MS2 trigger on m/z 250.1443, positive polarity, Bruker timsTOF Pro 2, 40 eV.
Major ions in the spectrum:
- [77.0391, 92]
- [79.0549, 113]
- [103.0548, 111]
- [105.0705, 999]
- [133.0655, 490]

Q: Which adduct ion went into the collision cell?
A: [M+H]+
Q: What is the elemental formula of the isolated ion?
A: C14H20NO3+
Q: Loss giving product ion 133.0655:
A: C5H11NO2
Q: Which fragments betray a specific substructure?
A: 77.0391 = phenyl
Q: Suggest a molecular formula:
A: C14H19NO3
Q: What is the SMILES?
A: Cc1cccc(C)c1C(=O)NCC(C)CC(=O)O
